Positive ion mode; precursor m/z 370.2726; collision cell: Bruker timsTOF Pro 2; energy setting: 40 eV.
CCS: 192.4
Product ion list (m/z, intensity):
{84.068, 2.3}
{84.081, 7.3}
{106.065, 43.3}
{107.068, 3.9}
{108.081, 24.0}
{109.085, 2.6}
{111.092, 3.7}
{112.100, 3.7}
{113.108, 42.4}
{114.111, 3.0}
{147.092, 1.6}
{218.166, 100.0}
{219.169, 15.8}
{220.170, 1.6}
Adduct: [M+H]+
Neutral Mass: 369.2641
Precursor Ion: C20H32N7+
Fragments: 218.166 C13H20N3+, 113.108 C6H13N2+, 112.100 C6H12N2+, 111.092 C6H11N2+, 108.081 C7H10N+, 106.065 C7H8N+, 84.081 C5H10N+
Formula: C20H31N7
Rdbe: 9
Groups: tertiary amine; pyridine; piperazine
Smiles: CC(c1cccnc1)N1CCN(C(C)c2nnnn2C2CCCCC2)CC1
